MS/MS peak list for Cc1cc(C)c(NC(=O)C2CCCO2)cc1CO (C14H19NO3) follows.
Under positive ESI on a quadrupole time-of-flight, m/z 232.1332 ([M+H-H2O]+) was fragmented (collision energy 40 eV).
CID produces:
DOMINANT, over 30%: 134.097 107.086 91.055 71.050 | INTERMEDIATE, 5 to 30%: 119.074 105.071 132.081 161.084 146.061 144.082 183.105 115.055
